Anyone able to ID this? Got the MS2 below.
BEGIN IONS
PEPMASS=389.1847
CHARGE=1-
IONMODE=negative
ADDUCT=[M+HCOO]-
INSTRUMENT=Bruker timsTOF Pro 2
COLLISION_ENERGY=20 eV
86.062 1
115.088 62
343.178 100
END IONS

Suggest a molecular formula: C18H24N4O3. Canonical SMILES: Cc1ccc(-c2nc(CCNC(=O)NCC(C)(C)C(N)=O)co2)cc1. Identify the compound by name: 2,2-dimethyl-3-[({2-[2-(4-methylphenyl)-1,3-oxazol-4-yl]ethyl}carbamoyl)amino]propanamide.
